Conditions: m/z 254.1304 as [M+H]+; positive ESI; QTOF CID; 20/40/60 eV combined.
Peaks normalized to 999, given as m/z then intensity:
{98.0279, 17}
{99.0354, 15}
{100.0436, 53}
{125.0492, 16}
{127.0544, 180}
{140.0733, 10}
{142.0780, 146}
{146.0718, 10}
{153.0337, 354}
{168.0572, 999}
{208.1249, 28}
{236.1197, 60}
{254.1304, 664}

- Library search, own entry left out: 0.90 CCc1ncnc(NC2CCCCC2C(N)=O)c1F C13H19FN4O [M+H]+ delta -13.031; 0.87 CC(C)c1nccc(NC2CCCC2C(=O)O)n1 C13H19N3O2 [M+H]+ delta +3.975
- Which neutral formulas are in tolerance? C14H20ClNO (-0.9 ppm), C12H16FN3O2 (+1.9 ppm), C7H17ClFN7 (+5.2 ppm), C12H19N3OS (-7.0 ppm); 10 CHNOPSFCl formulas within 10 ppm
- Formula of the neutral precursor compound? C12H16FN3O2
- Main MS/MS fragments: 236.1197 C12H15FN3O+, 168.0572 C7H7FN3O+, 142.0780 C6H9FN3+
- Output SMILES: CCc1ncnc(NC2CCCC2C(=O)O)c1F
